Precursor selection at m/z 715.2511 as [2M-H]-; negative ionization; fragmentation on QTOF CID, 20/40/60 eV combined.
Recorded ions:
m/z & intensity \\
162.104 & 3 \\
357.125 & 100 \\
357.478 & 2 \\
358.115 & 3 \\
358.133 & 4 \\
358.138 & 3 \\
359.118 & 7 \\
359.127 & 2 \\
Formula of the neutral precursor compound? C17H19ClN6O
Connectivity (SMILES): COCc1n[nH]c(C2CN(c3ccc(Cl)c(C#N)n3)CC2C2CC2)n1
